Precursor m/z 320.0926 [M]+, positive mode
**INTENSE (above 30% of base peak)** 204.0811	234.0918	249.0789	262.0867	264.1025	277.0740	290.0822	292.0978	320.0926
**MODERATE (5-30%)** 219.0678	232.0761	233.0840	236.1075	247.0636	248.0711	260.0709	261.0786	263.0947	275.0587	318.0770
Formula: C19H14NO4+
Fragments: 292.0978 C18H14NO3+; 290.0822 C18H12NO3+; 277.0740 C17H11NO3+; 264.1025 C17H14NO2+; 262.0867 C17H12NO2+; 249.0789 C16H11NO2+; 234.0918 C16H12NO+; 204.0811 C15H10N+
Neutral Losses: CO (carbon monoxide) to 292.0978, CH2O (formaldehyde) to 290.0822
Np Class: Alkaloids; Tyrosine alkaloids
Smiles: c1c2c(cc3c1OCO3)-c1cc3ccc4c(c3c[n+]1CC2)OCO4
Name: Coptisine
Instrument: Orbitrap ID-X
Collision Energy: NCE 60%
